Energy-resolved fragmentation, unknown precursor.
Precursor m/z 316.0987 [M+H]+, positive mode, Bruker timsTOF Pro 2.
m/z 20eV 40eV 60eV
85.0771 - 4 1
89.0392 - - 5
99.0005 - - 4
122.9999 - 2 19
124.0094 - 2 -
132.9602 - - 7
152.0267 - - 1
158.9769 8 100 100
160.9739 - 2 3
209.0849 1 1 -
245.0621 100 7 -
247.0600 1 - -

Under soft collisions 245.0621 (C11H15Cl2N2+) leads; under hard collisions 158.9769 (C7H5Cl2+) leads.
- Fragmentation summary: 245.0621 C11H15Cl2N2+; 158.9769 C7H5Cl2+; 122.9999 C7H4Cl+
- Elemental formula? C14H19Cl2N3O
- Suggested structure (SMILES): CCNC(=O)N1CCN(Cc2ccc(Cl)c(Cl)c2)CC1
